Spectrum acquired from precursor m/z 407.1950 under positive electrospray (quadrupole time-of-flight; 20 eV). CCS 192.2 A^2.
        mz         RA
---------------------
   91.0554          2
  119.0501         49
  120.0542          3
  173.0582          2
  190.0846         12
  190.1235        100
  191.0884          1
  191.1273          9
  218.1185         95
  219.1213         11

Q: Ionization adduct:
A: [M+H]+
Q: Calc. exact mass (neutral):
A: 406.1868
Q: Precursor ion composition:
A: C22H26F3N2O2+
Q: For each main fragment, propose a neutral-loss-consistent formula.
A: 218.1185 C13H16NO2+; 190.0846 C9H11F3N+
Q: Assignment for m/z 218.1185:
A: C13H16NO2+
Q: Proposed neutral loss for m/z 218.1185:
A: C9H10F3N
Q: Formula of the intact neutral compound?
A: C22H25F3N2O2
Q: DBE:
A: 10
Q: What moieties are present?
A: amide; benzene ring; trifluoromethyl
Q: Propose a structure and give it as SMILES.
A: Cc1ccccc1C(=O)NC(C(=O)NCCc1ccc(C(F)(F)F)cc1)C(C)C
